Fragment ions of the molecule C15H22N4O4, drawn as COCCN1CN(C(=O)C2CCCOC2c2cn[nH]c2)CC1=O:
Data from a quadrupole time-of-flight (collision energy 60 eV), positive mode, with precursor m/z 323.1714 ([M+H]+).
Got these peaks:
80.0495 51
81.0448 100
88.0755 15
91.0544 16
93.0569 23
95.0242 16
105.0447 17
106.0654 11
107.0605 51
108.0810 12
119.0605 41
133.0764 14
